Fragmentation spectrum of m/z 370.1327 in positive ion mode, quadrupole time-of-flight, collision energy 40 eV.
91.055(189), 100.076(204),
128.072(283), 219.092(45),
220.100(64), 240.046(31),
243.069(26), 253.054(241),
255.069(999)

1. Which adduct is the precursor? [M+H]+
2. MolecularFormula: C20H20ClN3O2
3. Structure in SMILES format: Clc1ccc2c(c1)nc(CN1CCCC1C(=O)O)n2Cc1ccccc1
